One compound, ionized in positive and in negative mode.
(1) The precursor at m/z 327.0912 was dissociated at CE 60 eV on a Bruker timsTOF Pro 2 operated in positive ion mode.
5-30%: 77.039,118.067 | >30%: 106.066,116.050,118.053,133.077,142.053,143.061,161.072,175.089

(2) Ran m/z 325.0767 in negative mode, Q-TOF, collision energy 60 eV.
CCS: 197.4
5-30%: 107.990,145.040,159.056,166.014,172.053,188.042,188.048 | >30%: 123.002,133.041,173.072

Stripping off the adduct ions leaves 326.0839 from 327.0912 as [M+H]+, 326.0840 from 325.0767 as [M-H]-.
FORMULA	C16H14N4O2S
FRAGMENTS	from the [M-H]- precursor, 173.072 C10H9N2O-, 159.056 C9H7N2O-, 145.040 C8H5N2O-, 133.041 C7H5N2O-, 123.002 C5H3N2S-
SMILES	Cc1[nH]c(=O)c(C#N)c(C)c1CCc1nc(-c2ccsc2)no1
